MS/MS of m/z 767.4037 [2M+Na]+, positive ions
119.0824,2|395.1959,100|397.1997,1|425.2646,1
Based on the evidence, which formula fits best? C19H25FN6O. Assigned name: 4-[(3R)-3-{[1-(5-fluoropyridin-2-yl)propyl]amino}pyrrolidin-1-yl]-5,6-dimethylpyrimidine-2-carboxamide. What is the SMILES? CCC(NC1CCN(c2nc(C(N)=O)nc(C)c2C)C1)c1ccc(F)cn1. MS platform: Bruker timsTOF Pro 2. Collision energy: 40 eV. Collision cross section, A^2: 274.8.
